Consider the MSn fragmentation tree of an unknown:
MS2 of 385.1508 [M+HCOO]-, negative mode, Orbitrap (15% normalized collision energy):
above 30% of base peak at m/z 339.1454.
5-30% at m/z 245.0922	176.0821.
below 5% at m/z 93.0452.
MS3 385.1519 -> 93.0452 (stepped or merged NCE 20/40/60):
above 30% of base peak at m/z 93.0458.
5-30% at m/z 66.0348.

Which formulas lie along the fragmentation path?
C19H21N4O5- -(C14H16N2O5)-> C5H5N2-
1. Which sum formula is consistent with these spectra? C18H20N4O3
2. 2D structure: CCOc1ccc(NC(=O)N2CCN(c3cccnc3)C(=O)C2)cc1
